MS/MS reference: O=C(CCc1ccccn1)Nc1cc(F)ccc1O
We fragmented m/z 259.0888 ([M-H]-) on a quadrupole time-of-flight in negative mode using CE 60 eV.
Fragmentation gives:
strong (>30%): 125.0286 126.0364
medium (5-30%): 89.0041 106.0297 109.0098
weak (<5%): 127.0441
CCS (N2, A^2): 158.2
